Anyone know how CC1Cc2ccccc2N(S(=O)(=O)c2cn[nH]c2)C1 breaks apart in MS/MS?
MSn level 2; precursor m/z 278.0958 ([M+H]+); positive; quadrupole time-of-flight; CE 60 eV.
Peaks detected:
68.0368(13) C3H4N2+;69.0451(17) C3H5N2+;77.0385(11) C6H5+;91.0548(35) C7H7+;106.0647(9) C7H8N+;117.0578(55) C8H7N+;118.0666(39) C8H8N+;128.0629(9) C10H8+;129.0706(7) C10H9+;130.0661(100) C9H8N+
131.0730(53) C9H9N+;146.0982(35)
Collision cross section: 165.7
